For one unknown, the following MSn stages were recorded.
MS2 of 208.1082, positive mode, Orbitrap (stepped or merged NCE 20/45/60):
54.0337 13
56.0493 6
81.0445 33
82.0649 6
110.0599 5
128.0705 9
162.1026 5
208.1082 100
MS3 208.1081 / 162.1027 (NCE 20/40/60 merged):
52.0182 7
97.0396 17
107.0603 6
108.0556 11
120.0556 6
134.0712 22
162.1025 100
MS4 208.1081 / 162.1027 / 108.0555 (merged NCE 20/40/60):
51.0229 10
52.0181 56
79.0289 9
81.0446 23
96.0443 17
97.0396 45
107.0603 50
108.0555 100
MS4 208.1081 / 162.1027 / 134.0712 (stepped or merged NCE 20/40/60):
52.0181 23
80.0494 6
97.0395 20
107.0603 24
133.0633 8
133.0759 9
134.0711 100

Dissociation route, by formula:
C10H14N3O2+, minus CH2O2 gives C9H12N3+, minus C4H6 gives C5H6N3+
C10H14N3O2+, minus CH2O2 gives C9H12N3+, minus C2H4 gives C7H8N3+
Ionized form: [M+H]+
Assigned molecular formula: C10H13N3O2
Structure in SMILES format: C1CCC(C(=O)O)CN1c1cnccn1
